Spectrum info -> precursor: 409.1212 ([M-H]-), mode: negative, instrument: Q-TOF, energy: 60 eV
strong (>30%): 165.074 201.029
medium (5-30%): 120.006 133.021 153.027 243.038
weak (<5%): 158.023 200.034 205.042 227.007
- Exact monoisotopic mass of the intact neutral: 410.1276
- Calculated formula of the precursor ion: C20H20F3N2O2S-
- Annotate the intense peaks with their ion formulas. 243.038 C10H6F3N2O2-, 201.029 C8H4F3N2O-, 165.074 C10H13S-, 153.027 C7H3F2N2-
- m/z 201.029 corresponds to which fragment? C8H4F3N2O-
- Assign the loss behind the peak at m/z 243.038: C10H14S
- Composition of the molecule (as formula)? C20H21F3N2O2S
- Determine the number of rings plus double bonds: 10
- Which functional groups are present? amide, benzene ring, thiophene, trifluoromethyl
- Structure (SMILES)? C(F)(F)(F)c1cc(NC(C)=O)ccc1NC(=O)c1cc2c(s1)CCCCCC2
